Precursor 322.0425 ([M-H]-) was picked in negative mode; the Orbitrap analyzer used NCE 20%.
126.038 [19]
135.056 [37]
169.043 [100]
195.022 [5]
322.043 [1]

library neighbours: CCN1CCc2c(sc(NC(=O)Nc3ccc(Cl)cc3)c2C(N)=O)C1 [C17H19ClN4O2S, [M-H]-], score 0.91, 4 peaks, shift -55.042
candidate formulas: C14H14ClN3O2S (+0.8 ppm), C12H10FN5O3S (+2.9 ppm), C11H12ClF2N3O4 (+4.1 ppm), C10H7F2N9S (-4.8 ppm); 44 CHNOPSFCl formulas within 5 ppm
formula: C14H14ClN3O2S
fragments: 169.043 C7H9N2OS-, 135.056 C7H7N2O-, 126.038 C6H8NS-
smiles: N(C(=O)Nc1sc(C)c(C)c1C(N)=O)c1ccc(Cl)cc1
